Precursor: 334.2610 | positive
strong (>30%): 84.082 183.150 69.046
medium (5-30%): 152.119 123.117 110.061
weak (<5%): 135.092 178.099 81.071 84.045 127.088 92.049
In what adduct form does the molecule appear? [M+H]+. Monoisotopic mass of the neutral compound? 333.2529. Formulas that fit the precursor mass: C15H32FN5O2 (-0.8 ppm), C16H36N3O2P (-2.4 ppm), C18H31N5O (+2.6 ppm), C17H35NO5 (+6.6 ppm); 7 CHNOPSFCl formulas within 10 ppm. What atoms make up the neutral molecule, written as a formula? C18H31N5O. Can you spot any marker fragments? 84.082 = tetrahydropyridinium (piperidine type). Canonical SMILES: CC1(C)CC(NC(=O)N2CCCCC2c2ncc[nH]2)CC(C)(C)N1. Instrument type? Bruker timsTOF Pro 2. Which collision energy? 40 eV. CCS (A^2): 181.1.
